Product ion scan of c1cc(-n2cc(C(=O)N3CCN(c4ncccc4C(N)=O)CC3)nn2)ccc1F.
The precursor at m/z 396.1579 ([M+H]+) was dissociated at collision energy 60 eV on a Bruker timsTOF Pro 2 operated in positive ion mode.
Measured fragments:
78.0349; 12 | 95.0298; 23 <C6H4F+> | 107.0299; 14 | 109.0452; 31 <C7H6F+> | 119.0612; 11 | 122.0407; 26 | 131.0612; 24 | 134.0411; 34 | 135.0521; 21 | 136.0563; 16 | 146.0415; 12 | 147.0558; 41 <C8H7N2O+> | 159.0560; 38 | 161.0704; 17 <C9H9N2O+> | 162.0361; 23 | 164.0515; 100
